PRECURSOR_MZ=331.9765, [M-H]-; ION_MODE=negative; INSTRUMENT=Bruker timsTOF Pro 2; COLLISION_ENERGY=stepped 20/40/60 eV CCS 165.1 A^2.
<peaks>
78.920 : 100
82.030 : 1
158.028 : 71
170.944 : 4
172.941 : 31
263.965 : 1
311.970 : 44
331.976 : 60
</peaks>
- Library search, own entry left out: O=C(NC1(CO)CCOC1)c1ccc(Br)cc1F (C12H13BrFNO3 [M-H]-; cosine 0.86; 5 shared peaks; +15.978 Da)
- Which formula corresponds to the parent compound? C12H13BrFNO2S
- Which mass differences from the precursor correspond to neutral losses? FH (hydrogen fluoride) to 311.970
- In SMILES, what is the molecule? O=C(NCC1(O)CCSC1)c1cc(Br)ccc1F
